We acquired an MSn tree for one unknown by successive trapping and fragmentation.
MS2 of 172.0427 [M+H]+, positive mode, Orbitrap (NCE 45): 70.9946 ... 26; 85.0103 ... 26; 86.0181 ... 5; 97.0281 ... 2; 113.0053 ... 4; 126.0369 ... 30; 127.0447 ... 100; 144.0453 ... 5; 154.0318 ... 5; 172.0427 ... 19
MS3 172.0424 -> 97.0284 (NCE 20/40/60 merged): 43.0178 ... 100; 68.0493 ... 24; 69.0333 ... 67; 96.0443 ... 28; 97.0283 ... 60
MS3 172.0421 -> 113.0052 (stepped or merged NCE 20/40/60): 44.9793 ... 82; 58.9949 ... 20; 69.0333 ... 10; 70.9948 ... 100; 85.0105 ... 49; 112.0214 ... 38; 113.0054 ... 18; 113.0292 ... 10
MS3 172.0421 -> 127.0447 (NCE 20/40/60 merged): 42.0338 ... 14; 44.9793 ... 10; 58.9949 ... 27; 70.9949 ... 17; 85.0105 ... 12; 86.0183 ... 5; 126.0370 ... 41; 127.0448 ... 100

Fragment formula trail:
C7H10NO2S+ -(C2H5NO)-> C5H5OS+
C7H10NO2S+ -(CHO2)-> C6H9NS+
1. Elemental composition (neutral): C7H9NO2S
2. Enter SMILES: Cc1nc(C)c(CC(=O)O)s1
